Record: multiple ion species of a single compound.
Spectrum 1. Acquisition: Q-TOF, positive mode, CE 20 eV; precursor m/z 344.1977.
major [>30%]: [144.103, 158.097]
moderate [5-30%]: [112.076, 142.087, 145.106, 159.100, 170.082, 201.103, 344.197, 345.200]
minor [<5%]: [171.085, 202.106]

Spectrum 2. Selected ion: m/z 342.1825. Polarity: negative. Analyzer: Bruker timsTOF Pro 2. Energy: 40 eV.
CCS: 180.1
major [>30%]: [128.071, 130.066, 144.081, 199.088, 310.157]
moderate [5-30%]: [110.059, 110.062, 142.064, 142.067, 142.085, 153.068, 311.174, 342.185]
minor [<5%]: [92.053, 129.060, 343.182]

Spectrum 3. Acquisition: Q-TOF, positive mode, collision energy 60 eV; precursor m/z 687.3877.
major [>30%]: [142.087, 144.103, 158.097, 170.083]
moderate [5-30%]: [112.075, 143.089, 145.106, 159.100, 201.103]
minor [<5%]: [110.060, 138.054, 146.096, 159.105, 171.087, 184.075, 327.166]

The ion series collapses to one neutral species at 343.1904 from 344.1977 as [M+H]+; 343.1898 from 342.1825 as [M-H]-; 343.1902 from 687.3877 as [2M+H]+.
1. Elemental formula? C19H25N3O3
2. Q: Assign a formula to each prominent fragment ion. from the [M-H]- precursor, 310.157 C18H20N3O2-; 199.088 C12H11N2O-; 144.081 C10H10N-; 130.066 C9H8N-; 128.071 C6H10NO2-
3. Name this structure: methyl 1-{[2-(7-methyl-1H-indol-3-yl)ethyl]carbamoyl}piperidine-4-carboxylate
4. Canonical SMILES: COC(=O)C1CCN(C(=O)NCCc2c[nH]c3c(C)cccc23)CC1
